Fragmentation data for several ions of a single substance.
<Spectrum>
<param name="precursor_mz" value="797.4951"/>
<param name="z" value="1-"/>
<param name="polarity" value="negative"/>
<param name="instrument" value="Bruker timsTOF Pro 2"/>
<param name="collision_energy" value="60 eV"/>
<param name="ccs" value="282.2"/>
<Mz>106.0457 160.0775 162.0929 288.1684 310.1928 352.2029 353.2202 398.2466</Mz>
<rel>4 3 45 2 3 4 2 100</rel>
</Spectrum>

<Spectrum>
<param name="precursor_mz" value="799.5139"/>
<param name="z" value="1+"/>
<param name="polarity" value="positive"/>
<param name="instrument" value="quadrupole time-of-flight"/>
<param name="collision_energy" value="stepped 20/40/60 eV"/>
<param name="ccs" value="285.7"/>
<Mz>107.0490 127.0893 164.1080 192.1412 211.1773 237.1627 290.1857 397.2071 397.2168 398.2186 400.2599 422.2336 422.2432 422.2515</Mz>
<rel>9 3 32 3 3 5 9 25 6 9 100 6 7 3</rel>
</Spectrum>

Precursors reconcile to 399.2512 from 797.4951 as [2M-H]-, 399.2533 from 799.5139 as [2M+H]+.
{"formula": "C23H33N3O3", "fragments": "from the [2M-H]- precursor, 398.2466 C23H32N3O3-, 352.2029 C21H26N3O2-, 162.0929 C10H12NO-, 160.0775 C10H10NO-", "smiles": "O=C(C1CCCCC1)N1CCC(NC(=O)N(Cc2cccc(O)c2)C2CC2)CC1", "name": "1-(1-cyclohexanecarbonylpiperidin-4-yl)-3-cyclopropyl-3-[(3-hydroxyphenyl)methyl]urea"}
